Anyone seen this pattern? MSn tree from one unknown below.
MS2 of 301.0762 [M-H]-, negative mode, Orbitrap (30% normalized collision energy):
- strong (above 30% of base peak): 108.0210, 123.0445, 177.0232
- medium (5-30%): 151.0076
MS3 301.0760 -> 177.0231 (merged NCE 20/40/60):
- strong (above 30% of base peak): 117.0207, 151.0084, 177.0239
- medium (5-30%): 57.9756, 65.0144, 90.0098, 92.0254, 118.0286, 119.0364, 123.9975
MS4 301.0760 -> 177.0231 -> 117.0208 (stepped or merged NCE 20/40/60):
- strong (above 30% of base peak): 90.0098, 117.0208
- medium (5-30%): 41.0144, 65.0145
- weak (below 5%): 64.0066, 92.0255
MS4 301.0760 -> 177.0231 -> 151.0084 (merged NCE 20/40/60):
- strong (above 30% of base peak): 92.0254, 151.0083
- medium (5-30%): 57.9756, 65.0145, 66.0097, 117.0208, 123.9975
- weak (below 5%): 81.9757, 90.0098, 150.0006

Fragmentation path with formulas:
C14H13N4O2S- -(C7H8O2)-> C7H5N4S- -(C2H4S)-> C5HN4-
C14H13N4O2S- -(C7H8O2)-> C7H5N4S- -(C2H2)-> C5H3N4S-
Based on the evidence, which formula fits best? C14H14N4O2S. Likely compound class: Imidazopyrimidines. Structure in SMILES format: COc1ccc(OCCSc2ncnc3nc[nH]c23)cc1.
